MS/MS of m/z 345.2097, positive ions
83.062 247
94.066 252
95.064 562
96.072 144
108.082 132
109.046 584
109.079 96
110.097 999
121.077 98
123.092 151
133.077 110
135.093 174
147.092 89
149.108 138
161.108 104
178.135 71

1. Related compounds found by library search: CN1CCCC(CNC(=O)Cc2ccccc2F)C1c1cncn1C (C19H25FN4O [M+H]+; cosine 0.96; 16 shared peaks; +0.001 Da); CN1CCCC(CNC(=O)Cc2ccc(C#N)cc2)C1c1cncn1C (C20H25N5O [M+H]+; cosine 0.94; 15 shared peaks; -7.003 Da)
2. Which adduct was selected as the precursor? [M+H]+
3. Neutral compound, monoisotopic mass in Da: 344.2012
4. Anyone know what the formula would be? C19H25FN4O
5. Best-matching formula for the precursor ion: C19H26FN4O+
6. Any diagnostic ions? 109.046 = fluorobenzyl
7. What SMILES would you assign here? CN1CCCC(CNC(=O)Cc2ccc(F)cc2)C1c1cncn1C
8. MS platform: Bruker timsTOF Pro 2
9. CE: 60 eV
10. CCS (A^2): 184.3
